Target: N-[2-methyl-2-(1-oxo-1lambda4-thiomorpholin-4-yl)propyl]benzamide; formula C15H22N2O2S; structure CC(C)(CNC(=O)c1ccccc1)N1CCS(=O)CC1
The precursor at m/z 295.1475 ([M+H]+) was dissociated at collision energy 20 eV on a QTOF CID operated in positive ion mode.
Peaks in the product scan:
1) 105.0338|216
2) 120.0482|94
3) 176.1076|1000
4) 295.1479|432
